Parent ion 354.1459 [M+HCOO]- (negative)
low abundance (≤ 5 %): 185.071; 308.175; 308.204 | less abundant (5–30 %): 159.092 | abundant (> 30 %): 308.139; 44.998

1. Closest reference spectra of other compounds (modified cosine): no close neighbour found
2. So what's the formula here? C18H19N3O2
3. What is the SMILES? COc1ccccc1NC(=O)NCCc1c[nH]c2ccccc12
4. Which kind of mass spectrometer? Orbitrap ID-X
5. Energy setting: NCE 15
